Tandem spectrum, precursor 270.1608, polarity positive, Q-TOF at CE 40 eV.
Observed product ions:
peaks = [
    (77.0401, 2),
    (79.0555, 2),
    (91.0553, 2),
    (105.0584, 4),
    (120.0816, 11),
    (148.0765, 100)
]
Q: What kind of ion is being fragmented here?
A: [M+H]+
Q: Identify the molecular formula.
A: C16H19N3O
Q: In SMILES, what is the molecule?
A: CN(Cc1ccccn1)C(=O)c1ccc(N(C)C)cc1
